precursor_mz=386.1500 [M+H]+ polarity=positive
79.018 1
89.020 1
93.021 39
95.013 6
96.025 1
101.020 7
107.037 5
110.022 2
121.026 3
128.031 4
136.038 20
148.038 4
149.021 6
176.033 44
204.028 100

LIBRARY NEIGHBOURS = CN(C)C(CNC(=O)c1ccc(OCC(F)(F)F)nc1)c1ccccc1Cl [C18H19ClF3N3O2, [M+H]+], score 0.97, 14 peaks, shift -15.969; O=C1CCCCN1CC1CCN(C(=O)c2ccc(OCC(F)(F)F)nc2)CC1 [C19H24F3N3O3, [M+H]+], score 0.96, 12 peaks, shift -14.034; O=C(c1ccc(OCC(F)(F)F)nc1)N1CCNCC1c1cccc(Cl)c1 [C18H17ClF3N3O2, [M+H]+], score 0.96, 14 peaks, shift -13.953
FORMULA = C18H19F4N3O2
SMILES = CN(C)C(CNC(=O)c1ccc(OCC(F)(F)F)nc1)c1cccc(F)c1
NAME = N-[2-(dimethylamino)-2-(3-fluorophenyl)ethyl]-6-(2,2,2-trifluoroethoxy)pyridine-3-carboxamide
INSTRUMENT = Bruker timsTOF Pro 2
COLLISION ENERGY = 60 eV
